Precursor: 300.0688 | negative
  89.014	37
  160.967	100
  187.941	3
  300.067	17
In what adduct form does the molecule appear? [M-H]-
Deduce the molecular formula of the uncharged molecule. C11H16ClN5OS
Can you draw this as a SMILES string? CN1CCN(C(=S)NC(=O)c2nn(C)cc2Cl)CC1
Instrument: Orbitrap ID-X
Collision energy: NCE 20/30/60 merged
